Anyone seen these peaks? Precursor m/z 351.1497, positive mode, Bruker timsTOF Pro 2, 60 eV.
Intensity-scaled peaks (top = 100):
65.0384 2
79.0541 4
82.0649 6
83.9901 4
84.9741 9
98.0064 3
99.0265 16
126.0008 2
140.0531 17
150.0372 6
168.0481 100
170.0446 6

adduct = [M+H]+
formula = C16H22N4O3S
smiles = COC1CC(c2nnc(C)o2)N(C(=O)c2csc(CC(C)C)n2)C1
